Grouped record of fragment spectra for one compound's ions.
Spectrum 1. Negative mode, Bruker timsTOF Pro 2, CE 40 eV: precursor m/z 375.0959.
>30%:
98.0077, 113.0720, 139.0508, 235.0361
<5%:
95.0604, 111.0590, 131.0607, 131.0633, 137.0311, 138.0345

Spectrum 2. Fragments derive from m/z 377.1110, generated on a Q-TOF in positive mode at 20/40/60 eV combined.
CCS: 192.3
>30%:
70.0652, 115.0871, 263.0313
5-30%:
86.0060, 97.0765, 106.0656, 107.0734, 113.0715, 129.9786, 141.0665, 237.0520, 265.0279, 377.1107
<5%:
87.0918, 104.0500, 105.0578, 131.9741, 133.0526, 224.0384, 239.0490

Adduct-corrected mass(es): 376.1032 from 375.0959 as [M-H]-, 376.1037 from 377.1110 as [M+H]+.
- Which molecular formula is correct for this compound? C17H20N4O2S2
- For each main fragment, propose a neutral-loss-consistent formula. from the [M-H]- precursor, 235.0361 C11H11N2S2-; 139.0508 C6H7N2O2-; 113.0720 C5H9N2O-; 98.0077 C4H4NS-
- Elucidated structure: Cc1csc(Sc2ccc(NC(=O)NC3CCCNC3=O)c(C)c2)n1
